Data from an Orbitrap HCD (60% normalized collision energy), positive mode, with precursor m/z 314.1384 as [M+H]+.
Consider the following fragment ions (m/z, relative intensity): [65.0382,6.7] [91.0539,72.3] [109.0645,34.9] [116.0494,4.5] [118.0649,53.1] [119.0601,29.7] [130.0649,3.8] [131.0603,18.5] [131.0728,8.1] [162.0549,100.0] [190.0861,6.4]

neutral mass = 313.1314
formula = C18H19NO4
rdbe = 10
smiles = COc1ccccc1OCCCn1c(=O)oc2ccc(C)cc21
